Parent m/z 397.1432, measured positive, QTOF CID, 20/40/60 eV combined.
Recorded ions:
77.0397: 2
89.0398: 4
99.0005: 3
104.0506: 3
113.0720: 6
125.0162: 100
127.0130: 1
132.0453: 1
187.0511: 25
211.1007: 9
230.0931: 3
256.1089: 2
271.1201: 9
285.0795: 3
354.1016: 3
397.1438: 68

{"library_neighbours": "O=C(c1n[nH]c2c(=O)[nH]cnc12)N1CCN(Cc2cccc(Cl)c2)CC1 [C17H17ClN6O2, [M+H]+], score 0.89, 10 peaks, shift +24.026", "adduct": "[M+H]+", "neutral_mass": "396.1353", "candidate_formulas": "C14H26ClF4N2O2P (+0.7 ppm), C21H21ClN4O2 (+1.6 ppm), C16H29O7PS (-3.1 ppm), C18H24F4O3S (-5.8 ppm); 161 CHNOPSFCl formulas within 10 ppm", "formula": "C21H21ClN4O2", "diagnostic_ions": "125.0162 = chlorobenzyl", "smiles": "O=C(c1nn(-c2ccccc2)cc1O)N1CCN(Cc2ccc(Cl)cc2)CC1"}
